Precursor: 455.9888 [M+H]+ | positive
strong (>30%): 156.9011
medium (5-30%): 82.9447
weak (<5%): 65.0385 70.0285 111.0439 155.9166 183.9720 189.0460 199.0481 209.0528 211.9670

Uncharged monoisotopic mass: 454.9818. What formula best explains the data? C16H11Cl3F3N3O3. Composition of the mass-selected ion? C16H12Cl3F3N3O3+. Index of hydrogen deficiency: 10. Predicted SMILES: CCOC(=O)c1cnn(-c2ccc(NC(=O)C(Cl)=C(Cl)Cl)cc2)c1C(F)(F)F. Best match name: Pyr3. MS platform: Orbitrap ID-X. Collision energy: 60% (normalized).
